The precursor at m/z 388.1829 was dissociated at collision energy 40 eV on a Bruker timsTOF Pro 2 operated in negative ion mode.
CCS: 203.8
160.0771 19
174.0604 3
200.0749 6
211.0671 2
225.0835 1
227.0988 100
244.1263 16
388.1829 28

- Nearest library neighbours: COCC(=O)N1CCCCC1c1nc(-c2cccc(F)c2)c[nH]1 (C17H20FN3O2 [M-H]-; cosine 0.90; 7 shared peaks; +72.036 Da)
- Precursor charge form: [M-H]-
- neutral_monoisotopic_mass: 389.1903
- Candidate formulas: C24H24FN3O (-0.4 ppm), C16H28FN5O3S (+1.3 ppm), C12H30ClFN7O2P (+7.9 ppm); 75 CHNOPSFCl formulas within 10 ppm
- What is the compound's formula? C24H24FN3O
- Peak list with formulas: 244.1263 C14H15FN3-; 227.0988 C14H12FN2-; 200.0749 C12H9FN2-; 160.0771 C10H10NO-
- Write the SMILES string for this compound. O=C(C1CC1c1ccccc1)N1CCCCC1c1nc(-c2cccc(F)c2)c[nH]1
